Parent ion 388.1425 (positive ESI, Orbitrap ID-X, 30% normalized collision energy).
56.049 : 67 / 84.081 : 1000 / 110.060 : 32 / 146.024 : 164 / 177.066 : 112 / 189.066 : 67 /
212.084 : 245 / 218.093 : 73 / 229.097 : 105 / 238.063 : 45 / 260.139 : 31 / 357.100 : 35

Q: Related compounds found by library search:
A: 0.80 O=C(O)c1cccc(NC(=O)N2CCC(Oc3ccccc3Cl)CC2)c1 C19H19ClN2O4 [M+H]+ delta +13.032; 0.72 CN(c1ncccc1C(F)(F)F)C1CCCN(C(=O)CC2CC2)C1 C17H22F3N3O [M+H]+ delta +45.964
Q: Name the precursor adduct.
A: [M+H]+
Q: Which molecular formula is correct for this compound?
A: C20H22ClN3O3
Q: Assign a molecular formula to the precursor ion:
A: C20H23ClN3O3+
Q: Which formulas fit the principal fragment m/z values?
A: 212.084 C11H15ClNO+, 146.024 C8H4NO2+, 84.081 C5H10N+
Q: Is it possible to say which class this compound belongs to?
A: N-phenylureas
Q: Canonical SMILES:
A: CNC(=O)c1cccc(NC(=O)N2CCC(Oc3ccccc3Cl)CC2)c1
